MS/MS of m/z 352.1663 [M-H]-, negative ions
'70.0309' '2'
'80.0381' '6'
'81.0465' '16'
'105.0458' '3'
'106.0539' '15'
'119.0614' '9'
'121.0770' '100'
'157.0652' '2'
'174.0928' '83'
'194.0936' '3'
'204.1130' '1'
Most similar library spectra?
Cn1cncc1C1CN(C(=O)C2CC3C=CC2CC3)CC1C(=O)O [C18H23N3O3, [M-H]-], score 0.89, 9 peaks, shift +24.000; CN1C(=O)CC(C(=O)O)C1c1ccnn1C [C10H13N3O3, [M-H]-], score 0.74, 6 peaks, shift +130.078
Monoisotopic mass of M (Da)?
353.1739
Which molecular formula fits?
C20H23N3O3
State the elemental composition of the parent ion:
C20H22N3O3-
Key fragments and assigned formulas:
194.0936 C9H12N3O2-; 174.0928 C11H12NO-; 121.0770 C7H9N2-; 119.0614 C7H7N2-; 106.0539 C6H6N2-; 105.0458 C6H5N2-; 81.0465 C4H5N2-; 80.0381 C4H4N2-
functional_groups:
carboxylic acid; amide; benzene ring; pyrrolidine; imidazole
Identify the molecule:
(3RS,4RS)-4-(1-methyl-1H-imidazol-5-yl)-1-[(1s,3s)-3-phenylcyclobutanecarbonyl]pyrrolidine-3-carboxylic acid
Top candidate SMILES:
Cn1cncc1C1CN(C(=O)C2CC(c3ccccc3)C2)CC1C(=O)O
Instrument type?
Bruker timsTOF Pro 2
Collision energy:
40 eV
CCS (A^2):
196.9
